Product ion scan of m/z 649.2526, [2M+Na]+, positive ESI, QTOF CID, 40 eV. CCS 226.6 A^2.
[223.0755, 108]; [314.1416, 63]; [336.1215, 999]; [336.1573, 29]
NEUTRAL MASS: 313.1314
FORMULA: C18H19NO4
FRAGMENTS: 336.1215 C18H19NNaO4+; 223.0755 C15H11O2+
GROUPS: carboxylic acid; amide; benzene ring; morpholine
SMILES: O=C(O)C1COCCN1C(=O)CCc1ccc2ccccc2c1
